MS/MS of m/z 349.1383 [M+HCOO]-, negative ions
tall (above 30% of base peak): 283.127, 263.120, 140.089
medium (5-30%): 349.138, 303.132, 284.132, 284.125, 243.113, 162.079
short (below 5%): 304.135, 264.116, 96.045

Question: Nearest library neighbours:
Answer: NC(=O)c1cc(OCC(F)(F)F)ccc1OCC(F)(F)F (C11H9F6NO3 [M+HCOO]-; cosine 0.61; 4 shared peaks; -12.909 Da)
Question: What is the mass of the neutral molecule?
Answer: 304.1399
Question: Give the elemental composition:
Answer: C14H19F3N2O2
Question: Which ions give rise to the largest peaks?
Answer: 303.132 C14H18F3N2O2-, 283.127 C14H17F2N2O2-, 263.120 C14H16FN2O2-, 243.113 C14H15N2O2-, 140.089 C8H11FN-
Question: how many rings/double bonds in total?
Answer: 5
Question: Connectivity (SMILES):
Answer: O=C(NCc1ccco1)NC1CCCCC1CC(F)(F)F
Question: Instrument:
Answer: Bruker timsTOF Pro 2
Question: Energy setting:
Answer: 20 eV
Question: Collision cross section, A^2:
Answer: 188.7
